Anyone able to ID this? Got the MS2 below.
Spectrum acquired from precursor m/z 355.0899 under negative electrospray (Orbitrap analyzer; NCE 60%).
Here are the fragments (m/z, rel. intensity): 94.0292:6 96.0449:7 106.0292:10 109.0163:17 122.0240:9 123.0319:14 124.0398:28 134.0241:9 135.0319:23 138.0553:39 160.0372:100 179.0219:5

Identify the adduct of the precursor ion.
[M-H]-
Neutral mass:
356.0984
Any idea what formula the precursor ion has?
C16H14F3N2O4-
Assign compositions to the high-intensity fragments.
160.0372 C7H5F3N-; 138.0553 C7H8NO2-; 124.0398 C6H6NO2-
m/z 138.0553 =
C7H8NO2-
Seeing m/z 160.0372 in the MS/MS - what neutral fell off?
C9H9NO4
Candidate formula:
C16H15F3N2O4
RDB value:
9
Annotated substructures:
amide; alcohol; methoxy; benzene ring; pyridine; trifluoromethyl
SMILES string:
COc1cn(CC(=O)Nc2cccc(C(F)(F)F)c2)c(CO)cc1=O
